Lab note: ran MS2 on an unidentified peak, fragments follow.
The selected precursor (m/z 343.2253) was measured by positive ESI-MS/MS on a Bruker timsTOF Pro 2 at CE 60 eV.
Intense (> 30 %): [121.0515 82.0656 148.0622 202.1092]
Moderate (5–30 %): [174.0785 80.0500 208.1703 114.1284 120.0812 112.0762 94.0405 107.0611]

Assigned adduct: [M+H]+. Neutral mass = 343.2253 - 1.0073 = 342.2180 Da.
Candidates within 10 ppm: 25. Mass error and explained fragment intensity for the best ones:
C15H27FN6O2 +0.2 ppm, 65%
C16H31N4O2P -1.3 ppm, 100%
C18H26N6O +3.5 ppm, 100%
C15H30N6OS -6.3 ppm, 65%
C17H30N2O5 +7.5 ppm, 100%
Explained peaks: C18H26N6O ties C17H30N2O5. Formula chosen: C18H26N6O (+3.5 ppm, RDBE 9).
Explained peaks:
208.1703 C13H22NO+, loss of C5H5N5
202.1092 C10H12N5+, loss of C8H15NO
174.0785 C8H8N5+, loss of C10H19NO
148.0622 C6H6N5+, loss of C12H21NO
121.0515 C5H5N4+, loss of C13H22N2O
120.0812 C8H10N+, loss of C10H17N5O
114.1284 C7H16N+, loss of C11H11N5O
82.0656 C5H8N+, loss of C13H19N5O
80.0500 C5H6N+, loss of C13H21N5O
Final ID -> O=C(C1CCN(c2ccc3nncn3n2)CC1)N1CCCCCCC1 | C18H26N6O
